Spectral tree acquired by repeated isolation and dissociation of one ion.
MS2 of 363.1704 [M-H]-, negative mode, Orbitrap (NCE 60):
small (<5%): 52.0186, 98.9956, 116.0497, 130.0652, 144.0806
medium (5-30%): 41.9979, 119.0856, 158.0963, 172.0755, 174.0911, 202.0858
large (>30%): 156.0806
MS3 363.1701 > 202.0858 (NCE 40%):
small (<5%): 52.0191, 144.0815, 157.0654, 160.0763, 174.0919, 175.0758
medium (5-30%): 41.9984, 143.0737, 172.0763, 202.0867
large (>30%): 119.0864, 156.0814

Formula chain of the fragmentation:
C22H23N2O3- -(C10H11NO)-> C12H12NO2-
- What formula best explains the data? C22H24N2O3
- Structure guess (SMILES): COC(=O)C(Cc1c[nH]c2ccccc12)NC(=O)c1c(C)cc(C)cc1C
